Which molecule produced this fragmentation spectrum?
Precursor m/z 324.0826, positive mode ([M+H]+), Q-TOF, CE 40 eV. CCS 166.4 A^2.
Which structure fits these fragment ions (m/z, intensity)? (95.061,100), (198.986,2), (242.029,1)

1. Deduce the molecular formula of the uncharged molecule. C13H18BrN5
2. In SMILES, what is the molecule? Cn1nccc1CN1CCC(n2cc(Br)cn2)CC1
